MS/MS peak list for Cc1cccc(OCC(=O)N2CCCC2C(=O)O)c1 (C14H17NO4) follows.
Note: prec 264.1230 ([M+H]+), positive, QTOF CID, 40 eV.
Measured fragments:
mz = 70.0665,77.0396,91.0553,93.0709,100.0763,112.0765,121.0656,128.0717
Abundance = 6,6,100,13,6,2,47,3
ann = C4H8N+,C6H5+,C7H7+,C7H9+,C5H10NO+,C6H10NO+,C8H9O+,C6H10NO2+
